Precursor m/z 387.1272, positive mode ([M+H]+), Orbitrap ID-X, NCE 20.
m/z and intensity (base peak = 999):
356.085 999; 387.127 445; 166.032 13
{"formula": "C22H18N4OS", "class": "Aryl thioethers", "groups": "amide, benzene ring, pyridine, pyrazole", "smiles": "CNC(=O)c1ccccc1Sc1ccc2c(C=Cc3ccccn3)n[nH]c2c1", "name": "Axitinib"}
